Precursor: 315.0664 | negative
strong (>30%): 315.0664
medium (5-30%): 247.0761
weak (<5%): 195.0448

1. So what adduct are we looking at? [M-H]-
2. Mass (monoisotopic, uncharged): 316.0736
3. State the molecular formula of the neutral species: C20H12O4
4. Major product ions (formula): 195.0448 C13H7O2-
5. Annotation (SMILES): O=C(Oc1ccccc1)c1cc2c(ccc3ccccc32)oc1=O
6. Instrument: Orbitrap ID-X
7. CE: 20% (normalized)
